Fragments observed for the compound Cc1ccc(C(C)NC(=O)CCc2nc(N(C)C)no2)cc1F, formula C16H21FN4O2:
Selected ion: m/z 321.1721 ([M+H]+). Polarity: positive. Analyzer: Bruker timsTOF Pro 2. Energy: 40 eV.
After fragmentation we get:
STRONG (>30%): 137.077 [C9H10F+]	117.070 [C9H9+]	115.055. MEDIUM (5-30%): 135.061 [C9H8F+]	100.040	91.055. WEAK (<5%): 168.077 [C7H10N3O2+]	109.045 [C7H6F+].
